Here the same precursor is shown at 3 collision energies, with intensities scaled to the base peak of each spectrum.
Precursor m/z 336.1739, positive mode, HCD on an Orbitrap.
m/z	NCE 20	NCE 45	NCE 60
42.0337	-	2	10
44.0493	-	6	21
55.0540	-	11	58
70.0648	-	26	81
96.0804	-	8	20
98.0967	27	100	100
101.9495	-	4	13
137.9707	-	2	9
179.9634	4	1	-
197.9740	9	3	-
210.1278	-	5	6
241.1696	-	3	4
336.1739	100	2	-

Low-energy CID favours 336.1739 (C17H26N3O2S+), whereas high-energy CID favours 98.0967 (C6H12N+).
Give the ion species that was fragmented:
[M+H]+
Major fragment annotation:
98.0967 C6H12N+, 96.0804 C6H10N+, 70.0648 C4H8N+, 55.0540 C4H7+, 44.0493 C2H6N+, 42.0337 C2H4N+
Molecular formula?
C17H25N3O2S
Chemical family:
Organoheterocyclic compounds > Indoles and derivatives > Indoles
Name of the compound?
naratriptan
SMILES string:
O=S(=O)(CCc1ccc2[nH]cc(C3CCN(C)CC3)c2c1)NC
